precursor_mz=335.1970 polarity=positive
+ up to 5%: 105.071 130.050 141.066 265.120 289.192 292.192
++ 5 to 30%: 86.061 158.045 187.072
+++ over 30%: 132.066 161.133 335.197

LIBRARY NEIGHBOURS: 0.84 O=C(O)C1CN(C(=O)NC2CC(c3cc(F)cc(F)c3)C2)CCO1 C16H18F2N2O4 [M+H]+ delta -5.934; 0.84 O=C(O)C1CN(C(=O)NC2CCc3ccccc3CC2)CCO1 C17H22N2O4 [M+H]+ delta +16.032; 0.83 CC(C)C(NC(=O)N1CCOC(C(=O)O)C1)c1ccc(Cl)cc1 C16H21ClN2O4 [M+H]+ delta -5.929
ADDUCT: [M+H]+
FORMULA: C18H26N2O4
GROUPS: carboxylic acid, urea, benzene ring, morpholine
SMILES: CCC(C)(C)c1ccc(CNC(=O)N2CCOC(C(=O)O)C2)cc1
INSTRUMENT: Bruker timsTOF Pro 2
COLLISION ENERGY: 20 eV
CCS: 254.8
